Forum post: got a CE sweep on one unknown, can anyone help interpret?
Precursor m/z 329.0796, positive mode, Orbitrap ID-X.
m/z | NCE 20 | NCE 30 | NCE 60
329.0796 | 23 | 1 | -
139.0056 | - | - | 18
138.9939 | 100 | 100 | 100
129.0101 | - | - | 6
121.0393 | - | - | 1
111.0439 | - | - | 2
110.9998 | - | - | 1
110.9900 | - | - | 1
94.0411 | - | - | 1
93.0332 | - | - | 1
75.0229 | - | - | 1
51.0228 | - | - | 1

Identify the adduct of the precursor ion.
[M+H]+
Which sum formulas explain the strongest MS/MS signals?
138.9939 C7H4ClO+
Identify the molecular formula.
C16H13ClN4O2
Suggested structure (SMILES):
c1cc(OC)ccc1-c1nc(N)n(C(=O)c2ccccc2Cl)n1
